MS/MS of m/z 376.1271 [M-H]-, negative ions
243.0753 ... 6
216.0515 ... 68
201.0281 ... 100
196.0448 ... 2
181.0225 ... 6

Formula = C19H18F3N3O2
Smiles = CC(=O)Nc1ccc(NC2CCN(c3ccccc3)C2=O)c(C(F)(F)F)c1
Instrument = Bruker timsTOF Pro 2
Collision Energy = 40 eV
Ccs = 190.5
